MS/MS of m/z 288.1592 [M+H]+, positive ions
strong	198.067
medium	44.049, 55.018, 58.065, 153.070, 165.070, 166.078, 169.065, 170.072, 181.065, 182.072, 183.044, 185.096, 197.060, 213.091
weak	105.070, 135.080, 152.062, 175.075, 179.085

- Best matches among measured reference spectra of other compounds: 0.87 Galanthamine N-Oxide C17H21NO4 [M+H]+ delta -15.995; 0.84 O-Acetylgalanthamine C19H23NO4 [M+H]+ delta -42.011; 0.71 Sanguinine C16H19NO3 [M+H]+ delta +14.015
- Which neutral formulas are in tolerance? C17H21NO3 (-0.8 ppm), C12H21F4NO2 (+3.8 ppm), C10H18FN7O2 (+4.6 ppm); 12 CHNOPSFCl formulas within 5 ppm
- Top-ranked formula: C17H21NO3
- Label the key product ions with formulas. 213.091 C14H13O2+, 198.067 C13H10O2+, 183.044 C12H7O2+, 182.072 C13H10O+, 55.018 C3H3O+
- Assign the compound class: Galanthamine-type amaryllidaceae alkaloids
- Please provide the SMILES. COc1ccc2c3c1OC1CC(O)C=CC31CCN(C)C2
- Compound: galanthamine
- Anyone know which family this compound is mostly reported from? Amaryllidaceae
- MS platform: Orbitrap ID-X
- CE: NCE 60
